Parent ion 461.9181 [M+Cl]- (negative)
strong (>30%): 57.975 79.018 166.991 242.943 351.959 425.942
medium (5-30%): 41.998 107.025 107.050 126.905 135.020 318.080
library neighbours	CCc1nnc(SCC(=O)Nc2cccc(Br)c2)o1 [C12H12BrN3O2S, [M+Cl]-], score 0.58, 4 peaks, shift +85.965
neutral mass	426.9488
formula	C14H10IN3O3S
smiles	O=C(CSc1nnc(-c2ccco2)o1)Nc1ccc(I)cc1
instrument	Orbitrap ID-X
collision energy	merged NCE 15/20/60
